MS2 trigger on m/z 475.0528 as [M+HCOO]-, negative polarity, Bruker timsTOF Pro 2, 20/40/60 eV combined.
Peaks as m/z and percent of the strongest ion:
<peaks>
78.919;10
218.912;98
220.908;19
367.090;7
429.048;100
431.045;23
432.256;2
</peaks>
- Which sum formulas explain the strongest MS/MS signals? 429.048 C17H22BrN2O4S-, 218.912 C6H4BrO2S-, 78.919 Br-
- Which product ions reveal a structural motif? 78.919 = bromide
- Chemical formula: C17H23BrN2O4S
- RDBE: 7
- Which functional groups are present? amide; sulfonamide; benzene ring; piperidine; aryl bromide
- What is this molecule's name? 1-(4-bromobenzenesulfonyl)-N-[(oxolan-2-yl)methyl]piperidine-2-carboxamide
- Propose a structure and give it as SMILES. O=C(NCC1CCCO1)C1CCCCN1S(=O)(=O)c1ccc(Br)cc1
